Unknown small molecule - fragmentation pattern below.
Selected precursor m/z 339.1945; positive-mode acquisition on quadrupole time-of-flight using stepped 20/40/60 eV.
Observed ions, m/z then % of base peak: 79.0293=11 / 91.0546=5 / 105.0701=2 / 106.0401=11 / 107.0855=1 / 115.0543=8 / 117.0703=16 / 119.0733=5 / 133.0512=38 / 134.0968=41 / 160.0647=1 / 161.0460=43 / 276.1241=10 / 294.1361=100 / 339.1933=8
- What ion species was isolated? [M+NH4]+
- Neutral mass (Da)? 321.1623
- Empirical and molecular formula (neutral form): C15H23N5OS
- Degrees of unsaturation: 7
- Deduced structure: CCC(NC(=O)NCc1c(C)nn(CC)c1C)c1nccs1
